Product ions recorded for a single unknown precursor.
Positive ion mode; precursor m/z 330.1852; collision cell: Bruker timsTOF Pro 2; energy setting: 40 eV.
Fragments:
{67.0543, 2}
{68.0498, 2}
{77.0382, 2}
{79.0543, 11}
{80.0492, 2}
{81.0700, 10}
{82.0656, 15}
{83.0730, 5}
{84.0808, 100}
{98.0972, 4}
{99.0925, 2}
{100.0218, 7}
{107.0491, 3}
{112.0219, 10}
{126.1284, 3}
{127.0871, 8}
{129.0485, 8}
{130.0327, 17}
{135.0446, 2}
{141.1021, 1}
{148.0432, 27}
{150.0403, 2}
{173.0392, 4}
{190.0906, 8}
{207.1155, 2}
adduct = [M+H]+
formula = C15H27N3O3S
smiles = C#CC(NC(=O)NC1CCN(S(=O)(=O)C(C)C)CC1)C(C)C
